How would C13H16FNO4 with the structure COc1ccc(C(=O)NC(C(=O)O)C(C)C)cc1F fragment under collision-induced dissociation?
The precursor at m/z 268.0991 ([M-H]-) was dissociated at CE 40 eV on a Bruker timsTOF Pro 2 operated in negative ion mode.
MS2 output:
194.0626 6 C10H9FNO2-
166.0306 17 C8H5FNO2-
139.0209 5 C7H4FO2-
138.0121 3 C7H3FO2-
125.0408 38 C7H6FO-
110.0175 100 C6H3FO-
105.0351 19 C7H5O-
75.0244 8 C6H3-
